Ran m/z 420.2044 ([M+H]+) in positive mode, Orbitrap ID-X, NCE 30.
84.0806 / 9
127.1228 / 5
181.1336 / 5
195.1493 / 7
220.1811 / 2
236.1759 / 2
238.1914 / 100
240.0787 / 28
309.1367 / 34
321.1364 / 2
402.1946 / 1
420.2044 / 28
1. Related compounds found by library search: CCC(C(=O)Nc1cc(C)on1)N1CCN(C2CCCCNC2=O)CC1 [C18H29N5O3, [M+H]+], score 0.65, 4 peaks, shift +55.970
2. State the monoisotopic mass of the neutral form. 419.1976
3. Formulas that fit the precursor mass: C22H30ClN3O3 (-1.1 ppm), C14H27FN9O3P (+3.0 ppm), C16H35Cl2N3O5 (+4.2 ppm); 55 CHNOPSFCl formulas within 5 ppm
4. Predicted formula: C22H30ClN3O3
5. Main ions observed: 309.1367 C16H22ClN2O2+; 240.0787 C12H15ClNO2+; 238.1914 C13H24N3O+; 195.1493 C11H19N2O+; 84.0806 C5H10N+
6. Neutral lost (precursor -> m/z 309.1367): C6H9NO
7. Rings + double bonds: 9
8. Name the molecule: 3-{4-[2-(3-CHLORO-4-METHOXYPHENYL)ACETYL]-1,4-DIAZEPAN-1-YL}-1-(CYCLOPROPYLMETHYL)PYRROLIDIN-2-ONE
9. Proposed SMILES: C1CC(N2CCCN(C(=O)Cc3ccc(OC)c(Cl)c3)CC2)C(=O)N1CC1CC1
